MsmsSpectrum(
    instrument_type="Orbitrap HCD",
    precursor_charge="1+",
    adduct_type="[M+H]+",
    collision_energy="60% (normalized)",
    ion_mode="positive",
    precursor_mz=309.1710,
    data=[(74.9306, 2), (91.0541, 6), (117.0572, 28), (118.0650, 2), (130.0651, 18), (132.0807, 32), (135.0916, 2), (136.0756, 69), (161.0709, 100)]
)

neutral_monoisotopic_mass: 308.1637
What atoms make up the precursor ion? C18H21N4O+
Which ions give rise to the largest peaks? 161.0709 C9H9N2O+, 132.0807 C9H10N+, 130.0651 C9H8N+, 117.0572 C8H7N+
m/z 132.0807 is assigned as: C9H10N+
Precursor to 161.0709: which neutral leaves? C9H12N2
Empirical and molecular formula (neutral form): C18H20N4O
What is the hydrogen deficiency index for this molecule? 11
Which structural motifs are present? urea; pyridine
Tentative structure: O=C(Nc1ccc2c(n1)CCC2)NC(c1ccccn1)C1CC1
